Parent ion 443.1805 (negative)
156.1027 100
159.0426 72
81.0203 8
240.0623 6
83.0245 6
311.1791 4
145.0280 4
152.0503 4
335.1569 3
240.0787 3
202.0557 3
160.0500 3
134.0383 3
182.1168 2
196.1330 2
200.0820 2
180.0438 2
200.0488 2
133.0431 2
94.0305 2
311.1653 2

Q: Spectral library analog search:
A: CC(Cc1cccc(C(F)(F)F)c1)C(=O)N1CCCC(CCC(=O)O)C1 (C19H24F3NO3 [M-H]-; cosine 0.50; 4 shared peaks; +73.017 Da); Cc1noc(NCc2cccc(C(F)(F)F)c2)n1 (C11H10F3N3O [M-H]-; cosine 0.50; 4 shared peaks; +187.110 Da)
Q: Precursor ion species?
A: [M+HCOO]-
Q: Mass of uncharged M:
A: 398.1817
Q: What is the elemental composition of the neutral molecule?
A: C20H25F3N2O3
Q: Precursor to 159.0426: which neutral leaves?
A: C13H20N2O5
Q: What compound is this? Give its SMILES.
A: CCC1(C(=O)NC2CC(=O)N(Cc3ccccc3C(F)(F)F)C2)CCOCC1
Q: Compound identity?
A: 4-ethyl-N-(5-oxo-1-{[2-(trifluoromethyl)phenyl]methyl}pyrrolidin-3-yl)oxane-4-carboxamide
Q: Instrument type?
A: Bruker timsTOF Pro 2
Q: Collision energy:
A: 60 eV
Q: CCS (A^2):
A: 210.8
